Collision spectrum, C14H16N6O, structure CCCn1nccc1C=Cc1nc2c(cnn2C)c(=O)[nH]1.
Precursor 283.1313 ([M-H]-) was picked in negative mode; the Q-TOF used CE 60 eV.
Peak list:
Ion m/z:
90.0349 118.0412 120.0442 172.0389 173.0466 197.0467 237.0527 253.0845
Intensity:
676 1000 191 226 309 257 609 359
CCS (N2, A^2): 175.1
